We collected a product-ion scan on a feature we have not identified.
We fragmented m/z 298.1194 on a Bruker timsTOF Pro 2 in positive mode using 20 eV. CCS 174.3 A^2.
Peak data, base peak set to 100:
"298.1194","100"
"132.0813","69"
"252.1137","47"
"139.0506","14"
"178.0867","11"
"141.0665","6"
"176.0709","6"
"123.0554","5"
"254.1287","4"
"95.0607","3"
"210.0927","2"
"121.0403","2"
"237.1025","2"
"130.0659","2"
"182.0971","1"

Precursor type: [M+H]+
If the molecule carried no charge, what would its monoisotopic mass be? 297.1113
Formula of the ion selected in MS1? C16H16N3O3+
Note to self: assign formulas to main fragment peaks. 254.1287 C15H16N3O+, 252.1137 C15H14N3O+, 178.0867 C10H12NO2+, 176.0709 C10H10NO2+, 132.0813 C9H10N+, 123.0554 C6H7N2O+, 95.0607 C5H7N2+
Interpret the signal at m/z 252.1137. C15H14N3O+
What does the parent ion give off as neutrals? CO2 (carbon dioxide) to 254.1287, CH2O2 (formic acid (or H2O + CO)) to 252.1137
Deduce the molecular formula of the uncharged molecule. C16H15N3O3
Anyone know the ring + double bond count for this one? 11
Functional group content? carboxylic acid; amide; benzene ring; pyrimidine
Structure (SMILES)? O=C(O)C1c2ccccc2CCN1C(=O)Cc1cncnc1
